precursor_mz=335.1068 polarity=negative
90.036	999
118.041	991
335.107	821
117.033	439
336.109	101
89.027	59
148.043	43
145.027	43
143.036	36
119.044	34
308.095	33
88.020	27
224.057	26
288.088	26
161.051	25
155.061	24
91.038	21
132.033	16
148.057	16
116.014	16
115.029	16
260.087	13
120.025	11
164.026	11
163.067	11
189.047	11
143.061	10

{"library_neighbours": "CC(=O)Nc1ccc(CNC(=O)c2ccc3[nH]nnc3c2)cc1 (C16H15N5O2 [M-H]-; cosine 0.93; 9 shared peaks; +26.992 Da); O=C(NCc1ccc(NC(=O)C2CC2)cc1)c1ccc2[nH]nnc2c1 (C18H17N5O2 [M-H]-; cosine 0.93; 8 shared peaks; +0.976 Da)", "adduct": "[M-H]-", "candidate_formulas": "C14H22F2N2OS2 (-0.3 ppm), C17H13FN6O (+1.8 ppm), C10H18FN6O4P (+8.8 ppm); 77 CHNOPSFCl formulas within 10 ppm", "formula": "C17H13FN6O", "fragments": "143.036 C7H3N4-, 118.041 C6H4N3-", "groups": "amide, benzene ring, pyrazole, aryl fluoride", "smiles": "Fc1ccccc1-n1ncc(NC(=O)c2ccc3[nH]nnc3c2)c1C", "instrument": "Bruker timsTOF Pro 2", "collision_energy": "40 eV", "ccs": "187.0"}
